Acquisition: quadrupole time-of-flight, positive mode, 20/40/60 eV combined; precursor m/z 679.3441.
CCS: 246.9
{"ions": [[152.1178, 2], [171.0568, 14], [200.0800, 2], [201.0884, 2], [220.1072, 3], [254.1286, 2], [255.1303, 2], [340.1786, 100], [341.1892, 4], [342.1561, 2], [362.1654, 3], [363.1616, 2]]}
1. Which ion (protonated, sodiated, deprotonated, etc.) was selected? [2M+H]+
2. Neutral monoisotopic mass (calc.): 339.1695
3. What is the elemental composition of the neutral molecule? C18H21N5O2
4. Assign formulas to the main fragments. 340.1786 C18H22N5O2+, 171.0568 C10H7N2O+
5. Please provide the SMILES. O=C(c1ccn(-c2ccccc2)n1)N1CCC(N2CCNC2=O)CC1
6. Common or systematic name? 1-[1-(1-phenyl-1H-pyrazole-3-carbonyl)piperidin-4-yl]imidazolidin-2-one
